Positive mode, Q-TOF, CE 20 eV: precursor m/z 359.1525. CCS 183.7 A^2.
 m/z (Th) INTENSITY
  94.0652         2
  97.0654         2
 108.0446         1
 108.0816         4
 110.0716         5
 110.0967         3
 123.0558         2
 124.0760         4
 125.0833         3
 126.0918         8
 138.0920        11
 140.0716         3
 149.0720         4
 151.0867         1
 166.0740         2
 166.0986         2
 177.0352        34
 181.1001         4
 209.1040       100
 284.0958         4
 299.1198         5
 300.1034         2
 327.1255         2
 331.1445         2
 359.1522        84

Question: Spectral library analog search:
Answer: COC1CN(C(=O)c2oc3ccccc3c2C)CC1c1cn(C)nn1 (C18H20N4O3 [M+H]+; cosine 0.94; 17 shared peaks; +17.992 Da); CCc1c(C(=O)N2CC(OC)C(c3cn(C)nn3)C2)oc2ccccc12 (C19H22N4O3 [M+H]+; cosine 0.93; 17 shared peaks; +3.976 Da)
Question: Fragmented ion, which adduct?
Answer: [M+H]+
Question: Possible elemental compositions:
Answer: C16H24FN2O4P (-1.5 ppm), C17H24ClFN2O3 (-2.0 ppm), C18H19FN4O3 (+3.1 ppm), C16H21F3N4S (+3.7 ppm), C11H24F2N6OS2 (+8.7 ppm); 75 CHNOPSFCl formulas within 10 ppm
Question: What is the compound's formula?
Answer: C18H19FN4O3
Question: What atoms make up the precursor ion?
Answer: C18H20FN4O3+
Question: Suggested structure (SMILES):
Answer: COC1CN(C(=O)c2oc3ccc(F)cc3c2C)CC1c1cn(C)nn1
Question: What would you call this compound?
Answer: 4-[(3S,4S)-1-(5-fluoro-3-methyl-1-benzofuran-2-carbonyl)-4-methoxypyrrolidin-3-yl]-1-methyl-1H-1,2,3-triazole
